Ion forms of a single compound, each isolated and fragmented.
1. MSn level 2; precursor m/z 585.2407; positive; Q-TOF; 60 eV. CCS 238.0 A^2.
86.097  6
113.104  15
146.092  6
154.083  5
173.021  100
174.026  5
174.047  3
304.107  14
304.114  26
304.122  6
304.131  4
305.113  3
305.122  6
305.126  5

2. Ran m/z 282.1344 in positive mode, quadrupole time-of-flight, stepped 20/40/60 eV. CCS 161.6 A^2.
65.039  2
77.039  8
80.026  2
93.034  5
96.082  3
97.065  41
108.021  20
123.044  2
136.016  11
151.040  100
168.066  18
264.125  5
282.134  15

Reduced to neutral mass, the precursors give 281.1257 from 585.2407 as [2M+Na]+; 281.1271 from 282.1344 as [M+H]+.
What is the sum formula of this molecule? C14H19NO5
Top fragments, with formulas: from the [M+H]+ precursor, 168.066 C8H10NO3+; 151.040 C8H7O3+; 108.021 C6H4O2+; 97.065 C6H9O+; 77.039 C6H5+
Molecular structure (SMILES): COc1cccc(C(=O)NCC2(O)CCOC2C)c1O
